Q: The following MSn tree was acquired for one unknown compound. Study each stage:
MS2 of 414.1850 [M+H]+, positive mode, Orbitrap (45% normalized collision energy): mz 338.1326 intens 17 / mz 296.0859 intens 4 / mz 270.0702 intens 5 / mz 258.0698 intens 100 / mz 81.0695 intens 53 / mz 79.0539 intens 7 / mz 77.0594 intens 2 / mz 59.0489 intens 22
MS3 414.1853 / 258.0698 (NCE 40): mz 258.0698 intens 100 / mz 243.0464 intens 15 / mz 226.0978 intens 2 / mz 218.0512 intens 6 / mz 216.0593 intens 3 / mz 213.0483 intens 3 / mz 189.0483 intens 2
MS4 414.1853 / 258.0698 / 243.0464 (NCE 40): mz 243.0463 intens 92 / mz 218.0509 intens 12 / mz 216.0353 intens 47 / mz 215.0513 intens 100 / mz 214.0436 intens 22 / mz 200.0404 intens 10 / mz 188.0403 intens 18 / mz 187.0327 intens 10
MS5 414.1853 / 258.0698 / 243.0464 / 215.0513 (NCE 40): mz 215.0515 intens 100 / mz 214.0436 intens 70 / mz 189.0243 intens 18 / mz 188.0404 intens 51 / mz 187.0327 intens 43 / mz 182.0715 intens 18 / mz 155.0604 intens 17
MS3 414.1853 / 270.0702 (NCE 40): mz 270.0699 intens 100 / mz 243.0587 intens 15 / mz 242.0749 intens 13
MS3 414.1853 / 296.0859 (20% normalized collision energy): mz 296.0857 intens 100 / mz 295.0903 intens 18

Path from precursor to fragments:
C22H28N3O3S+, minus C9H16O2 gives C13H12N3OS+, minus CH3 gives C12H9N3OS+, minus CO gives C11H9N3S+
C22H28N3O3S+, minus C8H16O2 gives C14H12N3OS+
C22H28N3O3S+, minus C6H14O2 gives C16H14N3OS+
Formula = C22H27N3O3S
Smiles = COCCOC1CCC(Nc2cc(=O)n(C)c3ccc(-c4cncs4)cc23)CC1
Name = CD38 inhibitor 1
